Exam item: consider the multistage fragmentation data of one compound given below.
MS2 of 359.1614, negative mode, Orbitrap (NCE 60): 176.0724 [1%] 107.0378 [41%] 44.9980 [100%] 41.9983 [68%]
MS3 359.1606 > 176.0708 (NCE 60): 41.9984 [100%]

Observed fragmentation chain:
C19H23N2O5- -(C9H13NO3)-> C10H10NO2-
Precursor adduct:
[M+HCOO]-
Provide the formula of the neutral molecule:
C18H22N2O3
Top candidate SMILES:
CCOc1ccc(NC(=O)NCC(C)(O)c2ccccc2)cc1
